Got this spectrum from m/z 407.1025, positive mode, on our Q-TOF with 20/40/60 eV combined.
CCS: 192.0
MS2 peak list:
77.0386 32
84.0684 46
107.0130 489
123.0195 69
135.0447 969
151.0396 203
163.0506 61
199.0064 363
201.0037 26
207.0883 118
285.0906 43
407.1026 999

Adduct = [M+H]+
Neutral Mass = 406.0947
Precursor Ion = C17H19N4O6S+
Fragments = 199.0064 C8H7O4S+; 135.0447 C8H7O2+; 107.0130 C6H3O2+
Diagnostic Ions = 77.0386 = phenyl
Formula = C17H18N4O6S
Rdbe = 11
Groups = amide; sulfonamide; benzene ring; piperazine
Name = 6-[4-(2,3-dihydro-1,4-benzodioxine-6-sulfonyl)piperazine-1-carbonyl]-2,3-dihydropyridazin-3-one
Smiles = c1c(S(=O)(=O)N2CCN(C(=O)c3ccc(=O)[nH]n3)CC2)ccc2c1OCCO2
